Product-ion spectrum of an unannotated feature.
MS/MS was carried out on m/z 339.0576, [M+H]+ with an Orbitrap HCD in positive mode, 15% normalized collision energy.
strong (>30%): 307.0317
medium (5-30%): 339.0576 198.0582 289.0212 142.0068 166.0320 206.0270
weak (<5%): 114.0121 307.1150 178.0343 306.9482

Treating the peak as [M+H]+ leaves a neutral of 339.0576 - 1.0073 = 338.0503 Da.
A 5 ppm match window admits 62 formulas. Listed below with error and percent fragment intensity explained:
C12H16ClFN2O4S 0.0 ppm, 95%
C11H16FN2O5PS +0.5 ppm, 99%
C13H14N4O3S2 -1.2 ppm, 99%
C10H12F2N4O5S +2.0 ppm, 99%
C8H17F2N2O6PS -2.9 ppm, 95%
Candidate C13H14N4O3S2 preferred (-1.2 ppm, RDBE 9); candidates such as C10H12F2N4O5S achieve the same coverage only with more heteroatom kinds.
The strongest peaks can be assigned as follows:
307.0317 C12H11N4O2S2+, loss of methanol (CH4O)
289.0212 C12H9N4OS2+, loss of CH6O2
198.0582 C9H12NO2S+, loss of C4H3N3OS
166.0320 C8H8NOS+, loss of C5H7N3O2S
142.0068 C4H4N3OS+, loss of C9H11NO2S
Parts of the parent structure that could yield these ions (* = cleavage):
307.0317 *C(=O)c1c(NC(=O)CSc2ncn[nH]2)sc2c1CCC2
198.0582 *Nc1sc2c(c1C(=O)OC)CCC2
142.0068 *C(=O)CSc1ncn[nH]1
Identified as methyl 2-{[(1H-1,2,4-triazol-3-ylsulfanyl)acetyl]amino}-5,6-dihydro-4H-cyclopenta[b]thiophene-3-carboxylate (C13H14N4O3S2); SMILES: COC(=O)c1c(NC(=O)CSc2ncn[nH]2)sc2c1CCC2
